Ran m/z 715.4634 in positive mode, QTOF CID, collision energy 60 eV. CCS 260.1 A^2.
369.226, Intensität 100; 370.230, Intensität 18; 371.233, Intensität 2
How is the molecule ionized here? [2M+Na]+. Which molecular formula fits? C19H30N4O2.
